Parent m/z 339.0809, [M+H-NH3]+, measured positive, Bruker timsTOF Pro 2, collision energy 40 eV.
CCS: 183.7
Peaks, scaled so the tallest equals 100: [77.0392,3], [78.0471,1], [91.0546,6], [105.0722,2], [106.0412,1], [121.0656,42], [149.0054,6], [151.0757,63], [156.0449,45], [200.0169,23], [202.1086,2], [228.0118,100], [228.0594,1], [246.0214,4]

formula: C18H17N3O3S
groups: amide; benzene ring; piperidine; furan; thiazole
smiles: NC(=O)C1CCCCN1C(=O)c1csc(-c2cc3ccccc3o2)n1
